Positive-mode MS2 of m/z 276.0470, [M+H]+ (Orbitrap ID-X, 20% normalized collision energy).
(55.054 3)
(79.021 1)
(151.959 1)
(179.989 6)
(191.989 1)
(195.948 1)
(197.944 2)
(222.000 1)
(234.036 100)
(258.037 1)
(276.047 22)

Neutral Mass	275.0398
Formula	C9H13N3O3S2
Fragments	234.036 C7H12N3O2S2+, 179.989 C3H6N3O2S2+
Smiles	CC(=O)Nc1ncc(S(=O)(=O)NCC2CC2)s1
